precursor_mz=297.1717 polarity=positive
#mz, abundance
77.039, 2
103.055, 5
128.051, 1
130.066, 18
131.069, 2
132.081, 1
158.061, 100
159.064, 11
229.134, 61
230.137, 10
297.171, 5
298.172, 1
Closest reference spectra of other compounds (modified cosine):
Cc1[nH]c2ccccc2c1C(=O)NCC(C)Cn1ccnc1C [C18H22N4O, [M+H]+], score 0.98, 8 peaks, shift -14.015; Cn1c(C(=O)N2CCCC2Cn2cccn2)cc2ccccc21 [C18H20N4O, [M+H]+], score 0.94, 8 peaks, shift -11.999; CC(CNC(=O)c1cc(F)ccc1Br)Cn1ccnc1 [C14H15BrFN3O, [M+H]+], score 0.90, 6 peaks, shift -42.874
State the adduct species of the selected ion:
[M+H]+
Exact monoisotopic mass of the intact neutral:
296.1637
From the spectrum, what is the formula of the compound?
C17H20N4O
Precursor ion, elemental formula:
C17H21N4O+
Top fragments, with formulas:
229.134 C14H17N2O+; 158.061 C10H8NO+; 130.066 C9H8N+
Structural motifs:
amide, benzene ring, indole, imidazole
Assigned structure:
Cc1[nH]c2ccccc2c1C(=O)NCC(C)Cn1ccnc1
Instrument:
Bruker timsTOF Pro 2
Which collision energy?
stepped 20/40/60 eV
Collision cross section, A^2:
175.6
